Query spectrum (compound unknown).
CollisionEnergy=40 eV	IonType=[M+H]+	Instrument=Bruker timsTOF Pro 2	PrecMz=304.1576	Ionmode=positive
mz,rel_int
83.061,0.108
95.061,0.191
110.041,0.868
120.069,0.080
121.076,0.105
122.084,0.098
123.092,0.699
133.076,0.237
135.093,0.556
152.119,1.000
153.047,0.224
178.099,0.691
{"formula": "C15H18FN5O", "smiles": "Cn1ccnc1C1CCN(C(=O)NCc2ccc(F)cn2)C1", "name": "N-[(5-fluoropyridin-2-yl)methyl]-3-(1-methyl-1H-imidazol-2-yl)pyrrolidine-1-carboxamide"}
